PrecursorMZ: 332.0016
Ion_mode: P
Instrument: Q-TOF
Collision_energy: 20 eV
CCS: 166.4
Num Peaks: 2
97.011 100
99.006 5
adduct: [M+H]+
neutral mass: 330.9949
formula: C12H11Cl2N3O2S
fragments: 97.011 C5H5S+
rdbe: 8
smiles: c1ccc(CN(C)C(=O)Cn2ncc(Cl)c(Cl)c2=O)s1
